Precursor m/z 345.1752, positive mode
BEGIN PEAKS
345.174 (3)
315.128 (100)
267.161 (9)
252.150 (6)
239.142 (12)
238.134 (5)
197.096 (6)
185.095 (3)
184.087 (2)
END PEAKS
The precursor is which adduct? [M+H]+
Give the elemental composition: C18H24N4OS
IHD? 9
Structure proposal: CS(C)(=O)=NCC1CCN(c2ccnc(-c3ccccc3)n2)CC1
So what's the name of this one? dimethyl({[1-(2-phenylpyrimidin-4-yl)piperidin-4-yl]methyl}imino)-lambda6-sulfanone
Which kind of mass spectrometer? Bruker timsTOF Pro 2
Which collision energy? 40 eV
CCS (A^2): 189.0
